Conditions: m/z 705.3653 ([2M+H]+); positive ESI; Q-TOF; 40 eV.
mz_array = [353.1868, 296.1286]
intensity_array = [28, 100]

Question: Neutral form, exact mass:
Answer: 352.1787
Question: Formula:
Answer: C21H24N2O3
Question: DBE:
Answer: 11
Question: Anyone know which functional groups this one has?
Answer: amide, benzene ring
Question: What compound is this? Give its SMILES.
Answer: CC(C)COc1ccc(C(=O)Nc2cccc(C(=O)NC3CC3)c2)cc1
